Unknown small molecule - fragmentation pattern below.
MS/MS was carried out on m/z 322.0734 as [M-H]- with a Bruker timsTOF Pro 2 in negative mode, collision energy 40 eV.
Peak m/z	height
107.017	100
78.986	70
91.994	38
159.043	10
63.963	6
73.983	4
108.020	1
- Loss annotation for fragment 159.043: C5H9NO3S
- What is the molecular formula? C13H16F3NO3S
- Sum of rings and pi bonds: 5
- Connectivity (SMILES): Cc1cc(C(F)(F)F)ccc1CNC(=O)C(C)S(C)(=O)=O
- Can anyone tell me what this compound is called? 2-methanesulfonyl-N-{[2-methyl-4-(trifluoromethyl)phenyl]methyl}propanamide
